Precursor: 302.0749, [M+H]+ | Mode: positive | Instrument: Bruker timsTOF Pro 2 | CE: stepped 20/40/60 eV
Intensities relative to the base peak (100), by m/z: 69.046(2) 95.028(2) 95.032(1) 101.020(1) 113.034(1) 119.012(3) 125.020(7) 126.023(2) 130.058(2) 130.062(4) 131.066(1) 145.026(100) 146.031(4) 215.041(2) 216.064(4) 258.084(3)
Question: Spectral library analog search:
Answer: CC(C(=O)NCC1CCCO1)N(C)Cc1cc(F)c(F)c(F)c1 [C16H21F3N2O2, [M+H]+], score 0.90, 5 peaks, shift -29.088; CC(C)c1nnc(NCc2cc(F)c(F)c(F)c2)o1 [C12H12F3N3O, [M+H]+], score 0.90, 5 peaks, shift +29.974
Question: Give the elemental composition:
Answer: C12H10F3N3O3
Question: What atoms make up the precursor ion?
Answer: C12H11F3N3O3+
Question: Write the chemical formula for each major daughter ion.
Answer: 258.084 C11H11F3N3O+; 216.064 C10H9F3NO+; 145.026 C7H4F3+; 130.062 C4H8N3O2+; 125.020 C7H3F2+
Question: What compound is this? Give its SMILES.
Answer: CC(NC(=O)Cc1cc(F)c(F)cc1F)c1noc(O)n1
Question: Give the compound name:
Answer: N-[1-(5-hydroxy-1,2,4-oxadiazol-3-yl)ethyl]-2-(2,4,5-trifluorophenyl)acetamide
